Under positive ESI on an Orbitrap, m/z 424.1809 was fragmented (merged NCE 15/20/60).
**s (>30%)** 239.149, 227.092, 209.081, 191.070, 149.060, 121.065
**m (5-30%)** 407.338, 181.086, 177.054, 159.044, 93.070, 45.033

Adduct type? [M+NH4]+
Can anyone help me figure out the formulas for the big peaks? 227.092 C11H15O5+; 209.081 C11H13O4+; 191.070 C11H11O3+; 177.054 C10H9O3+; 149.060 C9H9O2+; 121.065 C8H9O+; 93.070 C7H9+; 45.033 C2H5O+
Which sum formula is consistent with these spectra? C17H26O11
IHD? 5
What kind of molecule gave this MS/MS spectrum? Terpene glycosides
Detected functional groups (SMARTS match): ester, alcohol, methoxy, glycoside
Can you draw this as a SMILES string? COC(=O)C1=COC(OC2OC(CO)C(O)C(O)C2O)C2C1C(O)CC2(C)O
Proposed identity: Shanzhiside methyl ester
